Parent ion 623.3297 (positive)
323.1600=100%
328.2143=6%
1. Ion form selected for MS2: [2M+Na]+
2. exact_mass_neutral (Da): 300.1699
3. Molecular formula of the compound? C15H20N6O
4. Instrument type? Bruker timsTOF Pro 2
5. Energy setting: 20 eV
6. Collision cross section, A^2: 238.4
